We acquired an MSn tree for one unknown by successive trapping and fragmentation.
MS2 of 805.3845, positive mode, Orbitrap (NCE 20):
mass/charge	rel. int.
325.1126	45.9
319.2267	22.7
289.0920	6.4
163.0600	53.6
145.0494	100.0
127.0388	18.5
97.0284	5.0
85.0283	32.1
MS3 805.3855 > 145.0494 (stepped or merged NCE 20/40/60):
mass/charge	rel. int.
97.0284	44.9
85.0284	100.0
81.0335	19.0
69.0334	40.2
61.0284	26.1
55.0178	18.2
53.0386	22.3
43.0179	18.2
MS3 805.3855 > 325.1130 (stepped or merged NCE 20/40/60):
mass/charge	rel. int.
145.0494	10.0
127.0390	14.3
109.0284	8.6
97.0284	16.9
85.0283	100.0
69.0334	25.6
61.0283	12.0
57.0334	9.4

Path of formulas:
C38H61O18+ -(C32H52O14)-> C6H9O4+
C38H61O18+ -(C26H40O8)-> C12H21O10+
State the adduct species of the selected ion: [M+H]+. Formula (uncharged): C38H60O18. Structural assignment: C1(C)(C(=O)O)CCCC2(C)C3CCC4(OC5OC(CO)C(O)C(OC6OC(CO)C(O)C(O)C6O)C5OC5OC(CO)C(O)C(O)C5O)CC3(CCC12)CC4=C. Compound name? Rebaudioside B. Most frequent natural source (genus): Stevia.
